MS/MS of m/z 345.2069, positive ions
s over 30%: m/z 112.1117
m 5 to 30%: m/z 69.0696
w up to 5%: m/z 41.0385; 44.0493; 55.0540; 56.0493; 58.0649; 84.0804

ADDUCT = [M+H]+
FORMULA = C22H24N4
FRAGMENTS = 112.1117 C7H14N+; 84.0804 C5H10N+; 69.0696 C5H9+; 56.0493 C3H6N+
CLASS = Organoheterocyclic compounds / Azoles
SMILES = C1CCN(CCn2c(-c3ccccc3)cn3c4ccccc4nc23)CC1
INSTRUMENT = Orbitrap ID-X
COLLISION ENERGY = 60% (normalized)
